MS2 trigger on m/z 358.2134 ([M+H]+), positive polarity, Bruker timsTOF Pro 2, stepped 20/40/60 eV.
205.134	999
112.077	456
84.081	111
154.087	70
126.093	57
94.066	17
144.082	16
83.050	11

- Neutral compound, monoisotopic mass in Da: 357.2052
- Identify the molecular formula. C20H27N3O3
- SMILES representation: CC(NC(=O)C1CCC1)C(=O)N1CCC(C(=O)Nc2ccccc2)CC1
- Give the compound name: 1-[2-(cyclobutylformamido)propanoyl]-N-phenylpiperidine-4-carboxamide
